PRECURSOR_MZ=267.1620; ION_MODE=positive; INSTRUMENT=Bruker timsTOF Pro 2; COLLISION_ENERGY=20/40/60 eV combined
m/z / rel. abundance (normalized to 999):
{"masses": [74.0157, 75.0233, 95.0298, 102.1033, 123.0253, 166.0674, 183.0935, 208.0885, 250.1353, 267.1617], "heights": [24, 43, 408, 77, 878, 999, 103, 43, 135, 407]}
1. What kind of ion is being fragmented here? [M+H]+
2. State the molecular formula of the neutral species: C13H19FN4O
3. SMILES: CCCNC(N)=NCCNC(=O)c1ccc(F)cc1
